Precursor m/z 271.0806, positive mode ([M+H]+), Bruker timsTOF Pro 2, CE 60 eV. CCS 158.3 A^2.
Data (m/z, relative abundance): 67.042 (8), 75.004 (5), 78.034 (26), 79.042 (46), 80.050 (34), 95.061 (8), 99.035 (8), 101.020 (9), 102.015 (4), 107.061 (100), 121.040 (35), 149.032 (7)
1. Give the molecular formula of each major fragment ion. 121.040 C6H5N2O+; 107.061 C6H7N2+; 95.061 C5H7N2+; 80.050 C5H6N+; 78.034 C5H4N+
2. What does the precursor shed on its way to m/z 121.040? C5H5F3N2
3. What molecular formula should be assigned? C11H9F3N4O
4. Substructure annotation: amide, pyridine, pyrazole, trifluoromethyl
5. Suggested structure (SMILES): c1cn(CC(=O)Nc2cccnc2)nc1C(F)(F)F
